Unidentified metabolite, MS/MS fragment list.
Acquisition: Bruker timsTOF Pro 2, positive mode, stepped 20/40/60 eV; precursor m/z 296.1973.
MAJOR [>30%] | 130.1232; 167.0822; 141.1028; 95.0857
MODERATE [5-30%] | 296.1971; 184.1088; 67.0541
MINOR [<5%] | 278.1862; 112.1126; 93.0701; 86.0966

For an [M+H]+ ion, the uncharged species has mass 296.1973 - 1.0073 = 295.1900 Da.
A 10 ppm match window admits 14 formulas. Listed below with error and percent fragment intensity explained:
C8H25N9OS -0.9 ppm, 65%
C15H25N3O3 +1.5 ppm, 99%
C9H26N7O2P +5.0 ppm, 66%
C8H22FN9O2 +6.7 ppm, 66%
Fragment-based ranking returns C15H25N3O3; error = +1.5 ppm, RDBE = 5.
Main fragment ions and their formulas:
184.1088 C8H14N3O2+, loss of C7H12O
167.0822 C8H11N2O2+, loss of C7H15NO
141.1028 C7H13N2O+, loss of C8H13NO2
130.1232 C7H16NO+, loss of C8H10N2O2
95.0857 C7H11+, loss of C8H15N3O3
Rough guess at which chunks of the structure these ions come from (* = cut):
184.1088 *NC(=O)Nc1cc(C(C)(C)C)on1
167.0822 *C(=O)Nc1cc(C(C)(C)C)on1
141.1028 *Nc1cc(C(C)(C)C)on1
130.1232 *NC1CCCCC1CO
The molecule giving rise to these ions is c1(NC(=O)NC2CCCCC2CO)cc(C(C)(C)C)on1 (C15H25N3O3).
